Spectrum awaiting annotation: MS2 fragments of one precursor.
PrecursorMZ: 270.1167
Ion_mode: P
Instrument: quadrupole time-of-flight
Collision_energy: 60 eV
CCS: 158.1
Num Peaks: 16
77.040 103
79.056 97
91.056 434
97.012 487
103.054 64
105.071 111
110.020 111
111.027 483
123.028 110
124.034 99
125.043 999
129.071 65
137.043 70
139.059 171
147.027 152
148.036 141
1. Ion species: [M+H]+
2. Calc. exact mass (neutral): 269.1086
3. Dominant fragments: 125.043 C7H9S+; 111.027 C6H7S+; 97.012 C5H5S+
4. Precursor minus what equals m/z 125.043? C6H11NO3
5. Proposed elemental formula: C13H19NO3S
6. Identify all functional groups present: carboxylic acid, amide, thiophene
7. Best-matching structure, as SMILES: Cc1cc(CCCC(=O)NCCC(=O)O)c(C)s1
